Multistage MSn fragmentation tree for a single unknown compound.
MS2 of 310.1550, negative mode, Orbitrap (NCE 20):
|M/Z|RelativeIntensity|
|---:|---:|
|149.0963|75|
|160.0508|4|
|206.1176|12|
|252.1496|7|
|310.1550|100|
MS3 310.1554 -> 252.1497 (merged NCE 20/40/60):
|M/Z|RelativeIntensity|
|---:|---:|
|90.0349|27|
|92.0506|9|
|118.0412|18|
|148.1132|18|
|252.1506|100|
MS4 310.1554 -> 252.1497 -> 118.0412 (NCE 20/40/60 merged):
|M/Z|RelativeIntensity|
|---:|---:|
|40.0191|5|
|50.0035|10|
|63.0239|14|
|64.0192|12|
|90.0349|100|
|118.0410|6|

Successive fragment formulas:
C18H20N3O2- -(C2H2O2)-> C16H18N3- -(C10H14)-> C6H4N3-
Precursor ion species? [M-H]-
Write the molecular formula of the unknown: C18H21N3O2
2D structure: CC(C)(C)c1ccccc1OCC(=O)NN=Cc1ccncc1
